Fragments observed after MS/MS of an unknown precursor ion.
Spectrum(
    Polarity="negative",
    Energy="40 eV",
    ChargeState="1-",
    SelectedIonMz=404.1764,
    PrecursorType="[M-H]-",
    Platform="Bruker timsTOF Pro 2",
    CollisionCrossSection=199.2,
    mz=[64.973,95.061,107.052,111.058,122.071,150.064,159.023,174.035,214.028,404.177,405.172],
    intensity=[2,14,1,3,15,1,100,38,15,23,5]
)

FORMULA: C19H27N5O3S
GROUPS: amide, tertiary amine, sulfonamide, benzene ring, piperidine, imidazole
SMILES: Cc1nc(S(=O)(=O)NCC(=O)NC2CCCN(Cc3ccccc3)C2)cn1C
